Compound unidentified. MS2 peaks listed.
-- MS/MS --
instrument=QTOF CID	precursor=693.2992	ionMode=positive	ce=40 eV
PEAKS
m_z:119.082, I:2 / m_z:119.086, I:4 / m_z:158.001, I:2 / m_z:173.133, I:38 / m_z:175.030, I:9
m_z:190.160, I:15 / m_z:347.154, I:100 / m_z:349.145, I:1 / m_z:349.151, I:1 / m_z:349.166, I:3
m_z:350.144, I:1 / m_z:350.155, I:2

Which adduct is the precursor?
[2M+H]+
Formula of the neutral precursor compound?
C17H22N4O2S
What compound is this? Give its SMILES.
S(CC(=O)NCC1(c2ccc(C)c(C)c2)CCC1)c1n[nH]c(=O)[nH]1
